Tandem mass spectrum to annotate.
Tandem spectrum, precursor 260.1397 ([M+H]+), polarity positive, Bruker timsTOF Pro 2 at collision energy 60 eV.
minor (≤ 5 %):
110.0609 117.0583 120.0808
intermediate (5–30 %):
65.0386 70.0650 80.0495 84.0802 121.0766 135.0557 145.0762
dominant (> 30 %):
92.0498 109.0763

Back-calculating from [M+H]+, 260.1397 - 1.0073 yields a neutral mass of 259.1324 Da.
Mass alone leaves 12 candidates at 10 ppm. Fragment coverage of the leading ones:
C7H17N9S -1.3 ppm, 90%
C14H17N3O2 +1.3 ppm, 100%
C11H18FN3O3 -3.1 ppm, 95%
C9H18ClN7 +4.6 ppm, 94%
C7H14FN9O +7.3 ppm, 100%
Tie-break: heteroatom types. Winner C14H17N3O2 (+1.3 ppm, RDBE 8); runner-up C7H14FN9O needs more element kinds.
Observed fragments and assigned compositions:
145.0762 C9H9N2+, loss of C5H9NO2
121.0766 C7H9N2+, loss of C7H9NO2
109.0763 C6H9N2+, loss of C8H9NO2
92.0498 C6H6N+, loss of C8H12N2O2
80.0495 C5H6N+, loss of C9H12N2O2
70.0650 C4H8N+, loss of C10H10N2O2; pyrrolinium (proline/pyrrolidine immonium)
65.0386 C5H5+, loss of C9H13N3O2
What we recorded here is 1-cyclopropyl-N-(6-methylpyridin-2-yl)-5-oxopyrrolidine-3-carboxamide, with formula C14H17N3O2 and SMILES Cc1cccc(NC(=O)C2CC(=O)N(C3CC3)C2)n1.
Note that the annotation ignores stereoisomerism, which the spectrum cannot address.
